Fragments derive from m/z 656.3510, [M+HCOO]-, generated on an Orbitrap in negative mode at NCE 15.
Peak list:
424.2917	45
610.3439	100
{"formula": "C29H49N5O9", "groups": "lactone, lactam, alcohol, pyrrolidine", "smiles": "O=C1C(C(C)CC)NC(=O)C2CCCN2C(=O)C(CC(O)CO)OC(=O)CCNC(=O)C(C)N(C)C(=O)C(C(C)C)N1C", "name": "Destruxin Ed1", "reported_from": "Metarhizium anisopliae"}
